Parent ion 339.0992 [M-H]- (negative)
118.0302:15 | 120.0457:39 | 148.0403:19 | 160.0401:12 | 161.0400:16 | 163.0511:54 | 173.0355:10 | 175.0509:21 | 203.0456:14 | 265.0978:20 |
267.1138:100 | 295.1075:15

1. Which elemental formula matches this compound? C18H16N2O5
2. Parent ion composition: C18H15N2O5-
3. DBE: 12
4. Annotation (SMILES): C(=O)(NCCc1cccc(C(=O)O)c1)c1ccc2c(c1)NC(=O)CO2
5. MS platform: Bruker timsTOF Pro 2
6. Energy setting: 40 eV
7. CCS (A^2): 178.7
